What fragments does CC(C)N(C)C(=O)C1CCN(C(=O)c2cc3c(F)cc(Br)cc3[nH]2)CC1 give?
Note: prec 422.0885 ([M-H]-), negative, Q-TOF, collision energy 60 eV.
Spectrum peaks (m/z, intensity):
30-100%: [78.919 [Br-] 210.944 [C8H3BrFN-] 211.952 [C8H4BrFN-]]
5-30%: [306.989 [C13H9BrFN2O-] 321.006 [C14H11BrFN2O-] 348.998]
